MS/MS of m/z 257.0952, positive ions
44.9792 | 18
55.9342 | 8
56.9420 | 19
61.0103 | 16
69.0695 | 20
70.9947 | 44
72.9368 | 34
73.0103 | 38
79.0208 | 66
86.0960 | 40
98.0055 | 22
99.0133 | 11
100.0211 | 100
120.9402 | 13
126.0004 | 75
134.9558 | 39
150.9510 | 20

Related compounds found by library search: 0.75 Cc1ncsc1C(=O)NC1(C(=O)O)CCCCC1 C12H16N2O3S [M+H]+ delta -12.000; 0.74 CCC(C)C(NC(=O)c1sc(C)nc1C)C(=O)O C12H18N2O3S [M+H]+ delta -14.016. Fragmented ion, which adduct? [M+H]+. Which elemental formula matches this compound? C11H16N2O3S. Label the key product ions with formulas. 126.0004 C5H4NOS+, 100.0211 C4H6NS+, 86.0960 C5H12N+. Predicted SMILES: Cc1ncsc1C(=O)NC(C(=O)O)C(C)(C)C. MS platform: Orbitrap ID-X. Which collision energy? NCE 60.
